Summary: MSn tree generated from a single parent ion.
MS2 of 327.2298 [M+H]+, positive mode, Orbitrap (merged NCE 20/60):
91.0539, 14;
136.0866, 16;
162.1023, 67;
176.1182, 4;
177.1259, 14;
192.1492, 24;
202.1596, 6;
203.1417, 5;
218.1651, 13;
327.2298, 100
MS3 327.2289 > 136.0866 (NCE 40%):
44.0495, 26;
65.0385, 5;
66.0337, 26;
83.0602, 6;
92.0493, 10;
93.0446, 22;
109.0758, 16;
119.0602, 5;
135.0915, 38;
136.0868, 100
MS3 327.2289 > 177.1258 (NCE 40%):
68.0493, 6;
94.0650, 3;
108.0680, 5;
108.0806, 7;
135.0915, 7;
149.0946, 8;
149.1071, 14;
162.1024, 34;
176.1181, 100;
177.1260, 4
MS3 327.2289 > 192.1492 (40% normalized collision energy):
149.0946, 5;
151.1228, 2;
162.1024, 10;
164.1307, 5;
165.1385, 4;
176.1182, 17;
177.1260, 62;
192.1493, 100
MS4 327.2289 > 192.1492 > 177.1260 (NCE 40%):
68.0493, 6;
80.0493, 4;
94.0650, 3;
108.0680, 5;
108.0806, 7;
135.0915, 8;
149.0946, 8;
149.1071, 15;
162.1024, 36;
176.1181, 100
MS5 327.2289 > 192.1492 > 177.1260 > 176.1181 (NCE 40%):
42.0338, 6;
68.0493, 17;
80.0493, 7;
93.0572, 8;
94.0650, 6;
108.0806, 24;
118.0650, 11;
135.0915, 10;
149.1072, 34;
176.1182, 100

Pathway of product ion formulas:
C18H27N6+ -(C11H17N3)-> C7H10N3+
C18H27N6+ -(C8H12N3)-> C10H15N3+
C18H27N6+ -(C7H9N3)-> C11H18N3+ -(CH3)-> C10H15N3+ -(H)-> C10H14N3+
1. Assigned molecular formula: C18H26N6
2. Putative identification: 4-tert-butyl-2-methyl-6-[4-(5-methylpyrimidin-4-yl)piperazin-1-yl]pyrimidine
3. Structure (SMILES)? Cc1nc(N2CCN(c3ncncc3C)CC2)cc(C(C)(C)C)n1
